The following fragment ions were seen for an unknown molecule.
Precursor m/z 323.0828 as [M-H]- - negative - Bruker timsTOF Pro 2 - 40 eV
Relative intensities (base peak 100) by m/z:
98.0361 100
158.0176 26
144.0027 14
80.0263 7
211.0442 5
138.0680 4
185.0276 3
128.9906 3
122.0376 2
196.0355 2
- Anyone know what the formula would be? C13H14ClFN6O
- List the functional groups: amide, aniline nitrogen, benzene ring, pyrrolidine, aryl fluoride, aryl chloride
- Structure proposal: O=C(Cn1cnnn1)NC1CCN(c2ccc(Cl)c(F)c2)C1
